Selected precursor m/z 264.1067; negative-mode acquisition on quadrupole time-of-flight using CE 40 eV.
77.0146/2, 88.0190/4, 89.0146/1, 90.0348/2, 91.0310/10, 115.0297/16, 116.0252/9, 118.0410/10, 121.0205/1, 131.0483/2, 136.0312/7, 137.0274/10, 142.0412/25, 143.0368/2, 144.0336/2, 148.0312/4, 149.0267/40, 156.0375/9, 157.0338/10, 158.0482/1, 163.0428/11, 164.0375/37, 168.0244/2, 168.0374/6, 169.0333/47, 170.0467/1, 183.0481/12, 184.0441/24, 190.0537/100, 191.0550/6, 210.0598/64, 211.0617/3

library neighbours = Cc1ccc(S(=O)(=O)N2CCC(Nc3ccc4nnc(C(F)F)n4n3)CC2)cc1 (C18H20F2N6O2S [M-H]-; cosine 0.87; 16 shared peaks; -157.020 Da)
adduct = [M-H]-
formula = C12H13F2N5
fragments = 210.0598 C8H6F2N5-; 190.0537 C8H5FN5-; 169.0333 C6H3F2N4-
name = N-(cyclohex-3-en-1-yl)-3-(difluoromethyl)-[1,2,4]triazolo[4,3-b]pyridazin-6-amine
smiles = FC(F)c1nnc2ccc(NC3CC=CCC3)nn12
